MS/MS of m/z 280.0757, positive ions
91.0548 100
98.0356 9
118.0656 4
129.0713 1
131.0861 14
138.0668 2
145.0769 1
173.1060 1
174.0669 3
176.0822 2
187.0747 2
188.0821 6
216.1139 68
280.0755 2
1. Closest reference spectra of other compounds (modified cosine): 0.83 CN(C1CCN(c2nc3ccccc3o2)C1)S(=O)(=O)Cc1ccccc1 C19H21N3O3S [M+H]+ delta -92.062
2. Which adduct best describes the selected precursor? [M+H]+
3. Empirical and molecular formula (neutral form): C12H13N3O3S
4. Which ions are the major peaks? 98.0356 C3H4N3O+, 91.0548 C7H7+
5. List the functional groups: sulfone; benzene ring
6. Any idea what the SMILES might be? C=CCn1c(S(=O)(=O)Cc2ccccc2)n[nH]c1=O
7. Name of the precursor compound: 3-phenylmethanesulfonyl-4-(prop-2-en-1-yl)-4,5-dihydro-1H-1,2,4-triazol-5-one
8. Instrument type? Bruker timsTOF Pro 2
9. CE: 20 eV
10. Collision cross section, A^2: 155.4
